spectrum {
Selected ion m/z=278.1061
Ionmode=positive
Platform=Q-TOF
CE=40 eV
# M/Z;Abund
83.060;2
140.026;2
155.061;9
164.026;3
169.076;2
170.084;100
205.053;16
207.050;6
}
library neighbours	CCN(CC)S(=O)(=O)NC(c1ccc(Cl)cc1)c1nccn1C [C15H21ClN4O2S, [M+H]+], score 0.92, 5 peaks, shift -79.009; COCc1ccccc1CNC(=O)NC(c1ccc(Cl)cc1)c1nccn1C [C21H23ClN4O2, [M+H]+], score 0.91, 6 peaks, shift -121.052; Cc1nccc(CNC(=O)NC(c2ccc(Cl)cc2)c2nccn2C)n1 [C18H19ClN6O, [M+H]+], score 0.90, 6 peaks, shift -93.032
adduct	[M+H]+
candidate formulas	C6H18Cl2FN7 (+1.2 ppm), C14H16ClN3O (+2.3 ppm), C12H20FNOS2 (+6.5 ppm); 28 CHNOPSFCl formulas within 10 ppm
formula	C14H16ClN3O
smiles	c1cn(C)c(C(NC(=O)CC)c2ccc(Cl)cc2)n1
name	N-[(4-chlorophenyl)(1-methyl-1H-imidazol-2-yl)methyl]propanamide
